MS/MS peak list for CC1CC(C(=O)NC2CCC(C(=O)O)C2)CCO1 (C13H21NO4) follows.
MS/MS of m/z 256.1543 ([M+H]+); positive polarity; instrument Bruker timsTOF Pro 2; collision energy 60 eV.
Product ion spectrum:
TALL [over 30%]: m/z 67.055, 112.076, 79.054, 81.070
MEDIUM [5 to 30%]: m/z 65.039, 69.070, 84.081, 77.038, 95.049, 84.045
SHORT [up to 5%]: m/z 94.064, 98.096, 68.051
CCS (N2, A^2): 157.4
